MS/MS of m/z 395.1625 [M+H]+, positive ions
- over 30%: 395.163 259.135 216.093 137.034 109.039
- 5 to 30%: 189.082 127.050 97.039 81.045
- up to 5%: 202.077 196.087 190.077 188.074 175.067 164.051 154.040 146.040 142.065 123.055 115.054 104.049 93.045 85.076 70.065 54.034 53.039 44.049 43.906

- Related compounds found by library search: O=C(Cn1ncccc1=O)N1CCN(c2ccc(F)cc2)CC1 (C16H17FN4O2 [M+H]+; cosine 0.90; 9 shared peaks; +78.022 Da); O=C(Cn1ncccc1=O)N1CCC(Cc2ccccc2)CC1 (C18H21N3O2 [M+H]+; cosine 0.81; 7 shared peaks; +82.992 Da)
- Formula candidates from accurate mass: C20H19FN6O2 (-0.3 ppm), C14H24ClF5N4O (-1.7 ppm), C19H29ClF2O2S (+1.9 ppm), C19H23FN2O6 (+3.1 ppm), C11H28ClFN6O4S (-3.3 ppm); 70 CHNOPSFCl formulas within 5 ppm
- Chemical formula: C20H19FN6O2
- Major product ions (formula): 259.135 C14H16FN4+, 216.093 C12H11FN3+, 190.077 C10H9FN3+, 175.067 C10H8FN2+, 137.034 C6H5N2O2+, 109.039 C5H5N2O+, 97.039 C4H5N2O+, 81.045 C4H5N2+
- To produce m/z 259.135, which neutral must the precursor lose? C6H4N2O2
- Structure, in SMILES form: O=C(Cn1ncccc1=O)N1CCN(c2ncnc(-c3ccccc3)c2F)CC1
- MS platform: Orbitrap ID-X, MSn scans merged into one pseudo-MS2
- Collision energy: NCE 15/20/30/40/60 merged
